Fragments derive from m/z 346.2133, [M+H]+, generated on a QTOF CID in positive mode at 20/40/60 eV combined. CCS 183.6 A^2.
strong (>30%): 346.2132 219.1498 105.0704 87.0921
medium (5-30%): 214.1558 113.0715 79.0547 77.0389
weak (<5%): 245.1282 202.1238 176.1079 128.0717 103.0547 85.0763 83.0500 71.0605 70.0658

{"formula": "C19H27N3O3", "smiles": "Cc1ccccc1CC(=O)N1CCN(C(=O)NCC2CCCO2)CC1", "name": "4-[2-(2-methylphenyl)acetyl]-N-[(oxolan-2-yl)methyl]piperazine-1-carboxamide"}
